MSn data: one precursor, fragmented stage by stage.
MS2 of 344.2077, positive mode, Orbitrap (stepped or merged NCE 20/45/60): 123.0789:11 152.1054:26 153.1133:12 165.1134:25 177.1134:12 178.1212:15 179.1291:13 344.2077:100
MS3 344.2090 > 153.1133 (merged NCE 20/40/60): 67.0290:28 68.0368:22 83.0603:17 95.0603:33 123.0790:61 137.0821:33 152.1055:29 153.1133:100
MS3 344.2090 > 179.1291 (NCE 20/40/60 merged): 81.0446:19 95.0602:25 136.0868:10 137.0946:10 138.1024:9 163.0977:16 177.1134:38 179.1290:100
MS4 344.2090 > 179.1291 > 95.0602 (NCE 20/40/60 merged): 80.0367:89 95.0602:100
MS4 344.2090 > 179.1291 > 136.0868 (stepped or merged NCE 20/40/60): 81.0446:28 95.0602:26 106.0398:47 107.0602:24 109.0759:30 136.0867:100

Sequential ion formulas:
C18H26N5O2+ -(C11H13NO2)-> C7H13N4+
C18H26N5O2+ -(C9H11NO2)-> C9H15N4+ -(C4H8N2)-> C5H7N2+
C18H26N5O2+ -(C9H11NO2)-> C9H15N4+ -(C2H5N)-> C7H10N3+
ADDUCT: [M+H]+
FORMULA: C18H25N5O2
SMILES: Cc1nc(NCCNC(=O)C(C)Oc2ccccc2)cc(N(C)C)n1
